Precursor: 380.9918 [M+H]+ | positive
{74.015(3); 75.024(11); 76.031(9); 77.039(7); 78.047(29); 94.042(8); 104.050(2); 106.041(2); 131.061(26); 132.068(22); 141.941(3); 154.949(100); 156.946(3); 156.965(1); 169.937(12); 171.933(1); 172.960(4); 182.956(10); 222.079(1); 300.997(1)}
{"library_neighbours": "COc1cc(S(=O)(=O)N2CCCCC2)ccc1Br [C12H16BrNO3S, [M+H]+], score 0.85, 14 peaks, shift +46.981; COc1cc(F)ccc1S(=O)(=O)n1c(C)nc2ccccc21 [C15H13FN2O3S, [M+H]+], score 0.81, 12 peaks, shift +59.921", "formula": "C15H13BrN2O3S", "groups": "methoxy; benzene ring; imidazole; aryl bromide", "smiles": "COc1ccc(Br)cc1S(=O)(=O)n1c(C)nc2ccccc21", "instrument": "Bruker timsTOF Pro 2", "collision_energy": "60 eV", "ccs": "170.7"}
